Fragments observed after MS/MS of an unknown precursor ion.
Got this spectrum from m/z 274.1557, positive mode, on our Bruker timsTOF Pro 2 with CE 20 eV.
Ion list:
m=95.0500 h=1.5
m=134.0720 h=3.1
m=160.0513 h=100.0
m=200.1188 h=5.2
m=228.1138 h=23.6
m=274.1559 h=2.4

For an [M+H]+ ion, the uncharged species has mass 274.1557 - 1.0073 = 273.1484 Da.
Got 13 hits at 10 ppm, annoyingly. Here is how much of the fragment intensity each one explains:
C8H19N9S 0.0 ppm, 96%
C12H20FN3O3 -1.6 ppm, 100%
C15H19N3O2 +2.6 ppm, 100%
C13H24NO3P -3.5 ppm, 100%
C14H24ClNO2 -4.1 ppm, 100%
Result: C15H19N3O2 (+2.6 ppm, RDBE 8). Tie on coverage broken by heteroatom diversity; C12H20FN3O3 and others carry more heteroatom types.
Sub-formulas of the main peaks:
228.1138 C13H14N3O+, loss of ethanol (C2H6O)
200.1188 C12H14N3+, loss of C3H6O2
160.0513 C8H6N3O+, loss of C7H14O
134.0720 C7H8N3+, loss of C8H12O2
Possible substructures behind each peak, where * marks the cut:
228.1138 *C1(C(=O)Nc2nc3ccccc3[nH]2)CCCC1
160.0513 *C(=O)Nc1nc2ccccc2[nH]1
134.0720 *Nc1nc2ccccc2[nH]1
ID: CCOC1(C(=O)Nc2nc3ccccc3[nH]2)CCCC1  FORMULA: C15H19N3O2
